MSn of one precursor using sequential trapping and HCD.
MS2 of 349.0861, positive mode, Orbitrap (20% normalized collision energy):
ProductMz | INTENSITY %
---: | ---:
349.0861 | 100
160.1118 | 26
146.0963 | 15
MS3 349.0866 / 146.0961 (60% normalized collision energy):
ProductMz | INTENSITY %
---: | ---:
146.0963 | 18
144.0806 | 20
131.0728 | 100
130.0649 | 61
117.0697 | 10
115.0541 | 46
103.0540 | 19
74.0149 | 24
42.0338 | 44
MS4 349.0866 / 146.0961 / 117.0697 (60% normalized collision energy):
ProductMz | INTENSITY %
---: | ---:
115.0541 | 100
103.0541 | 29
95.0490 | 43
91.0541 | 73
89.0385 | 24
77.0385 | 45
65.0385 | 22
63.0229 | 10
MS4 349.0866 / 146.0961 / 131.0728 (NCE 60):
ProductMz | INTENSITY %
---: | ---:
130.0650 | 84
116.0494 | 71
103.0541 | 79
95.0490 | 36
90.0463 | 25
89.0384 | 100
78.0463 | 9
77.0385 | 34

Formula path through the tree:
C18H19Cl2N2O+, minus C8H7Cl2NO gives C10H12N+, minus CH3N gives C9H9+
C18H19Cl2N2O+, minus C8H7Cl2NO gives C10H12N+, minus CH3 gives C9H9N+
adduct: [M+H]+
formula: C18H18Cl2N2O
smiles: CN1CCc2ccccc2C1CNC(=O)c1ccc(Cl)c(Cl)c1
name: BPR1M97
